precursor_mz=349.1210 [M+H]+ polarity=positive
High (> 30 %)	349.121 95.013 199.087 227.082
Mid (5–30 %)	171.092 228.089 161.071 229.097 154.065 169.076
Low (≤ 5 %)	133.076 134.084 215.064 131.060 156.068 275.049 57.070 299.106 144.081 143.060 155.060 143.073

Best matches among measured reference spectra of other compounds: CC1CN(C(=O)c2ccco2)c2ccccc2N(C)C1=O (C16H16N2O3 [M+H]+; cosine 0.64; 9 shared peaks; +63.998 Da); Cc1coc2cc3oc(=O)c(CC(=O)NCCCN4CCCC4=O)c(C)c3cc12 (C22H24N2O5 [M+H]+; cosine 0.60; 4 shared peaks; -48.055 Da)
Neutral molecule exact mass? 348.1144
What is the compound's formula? C17H20N2O4S
Major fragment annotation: 228.089 C13H12N2O2+; 227.082 C13H11N2O2+; 199.087 C12H11N2O+; 171.092 C11H11N2+; 95.013 C5H3O2+
Structure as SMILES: CC(C)CS(=O)(=O)Nc1ccc2c(c1)N(C(=O)c1ccco1)CC2
MS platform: Orbitrap ID-X, MSn scans merged into one pseudo-MS2
Energy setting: stepped or merged NCE 20/40/45/60
